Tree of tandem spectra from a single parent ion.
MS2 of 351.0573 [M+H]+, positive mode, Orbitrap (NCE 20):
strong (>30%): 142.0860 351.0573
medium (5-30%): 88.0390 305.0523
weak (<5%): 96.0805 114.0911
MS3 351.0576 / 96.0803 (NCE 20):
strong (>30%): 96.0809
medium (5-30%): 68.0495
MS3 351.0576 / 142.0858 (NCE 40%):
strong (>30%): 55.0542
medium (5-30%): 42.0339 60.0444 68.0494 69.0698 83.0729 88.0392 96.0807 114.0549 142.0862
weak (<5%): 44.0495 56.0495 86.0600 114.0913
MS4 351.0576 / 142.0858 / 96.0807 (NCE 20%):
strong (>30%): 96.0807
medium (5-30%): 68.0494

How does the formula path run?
C13H17ClFN2O4S+, minus C7H7ClFNO4S gives C6H10N+
C13H17ClFN2O4S+, minus C6H5ClFNO2S gives C7H12NO2+, minus CH2O2 gives C6H10N+
FORMULA	C13H16ClFN2O4S
SMILES	O=C(O)CN1CCC(NS(=O)(=O)c2cc(F)cc(Cl)c2)CC1
NAME	2-[4-(3-chloro-5-fluorobenzenesulfonamido)piperidin-1-yl]acetic acid
